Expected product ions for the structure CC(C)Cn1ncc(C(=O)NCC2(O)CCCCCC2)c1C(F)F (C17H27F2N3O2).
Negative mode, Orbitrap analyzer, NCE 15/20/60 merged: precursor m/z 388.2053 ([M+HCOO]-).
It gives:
- +++ over 30%: 342.200
- ++ 5 to 30%: 190.099 / 133.028 / 44.998 / 41.998
- + up to 5%: 173.090 / 134.036 / 133.077 / 117.027 / 106.066 / 67.030 / 50.004
